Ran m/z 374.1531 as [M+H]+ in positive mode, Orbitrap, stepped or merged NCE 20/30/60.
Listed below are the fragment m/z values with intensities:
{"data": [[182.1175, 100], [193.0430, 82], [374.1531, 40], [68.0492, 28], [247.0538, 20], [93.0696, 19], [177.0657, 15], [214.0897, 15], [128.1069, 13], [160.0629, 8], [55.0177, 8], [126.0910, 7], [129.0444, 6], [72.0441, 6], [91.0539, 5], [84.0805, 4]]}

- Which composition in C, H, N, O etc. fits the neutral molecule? C19H23N3O3S
- Candidate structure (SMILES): O=C(CCSCc1nc(=O)c2ccccc2[nH]1)N1C2CCC1CC(O)C2
